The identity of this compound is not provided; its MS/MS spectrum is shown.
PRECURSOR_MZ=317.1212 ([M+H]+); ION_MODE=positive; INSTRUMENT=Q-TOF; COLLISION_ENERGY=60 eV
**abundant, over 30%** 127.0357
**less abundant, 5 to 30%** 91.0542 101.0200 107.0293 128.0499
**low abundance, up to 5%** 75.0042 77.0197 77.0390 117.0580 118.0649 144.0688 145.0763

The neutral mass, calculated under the [M+H]+ assumption, is 317.1212 - 1.0073 = 316.1139 Da.
Elemental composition C16H14F2N4O (+1.1 ppm, RDBE 11), picked from 56 formulas within 10 ppm.
Fragment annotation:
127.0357 C7H5F2+, loss of C9H10N4O
107.0293 C7H4F+, loss of C9H11FN4O
91.0542 C7H7+, loss of C9H8F2N4O; benzyl/tropylium
77.0390 C6H5+, loss of C10H10F2N4O; phenyl
Output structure OCc1cn(-c2ccc(NCc3ccc(F)c(F)c3)cc2)nn1, formula C16H14F2N4O.
